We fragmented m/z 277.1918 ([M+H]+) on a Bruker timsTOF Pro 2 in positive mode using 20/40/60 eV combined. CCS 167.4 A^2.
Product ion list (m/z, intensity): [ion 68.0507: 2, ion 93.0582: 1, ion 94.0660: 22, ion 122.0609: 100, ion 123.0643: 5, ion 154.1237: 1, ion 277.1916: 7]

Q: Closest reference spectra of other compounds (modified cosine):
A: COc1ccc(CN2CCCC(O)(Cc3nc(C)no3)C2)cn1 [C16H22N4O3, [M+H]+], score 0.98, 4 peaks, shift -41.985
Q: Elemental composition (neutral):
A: C16H24N2O2
Q: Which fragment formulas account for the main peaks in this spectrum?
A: 122.0609 C7H8NO+, 94.0660 C6H8N+
Q: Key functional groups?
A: alcohol; tertiary amine
Q: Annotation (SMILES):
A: OCCN(Cc1cnc(C2CC2)o1)C1CC2CCC1C2
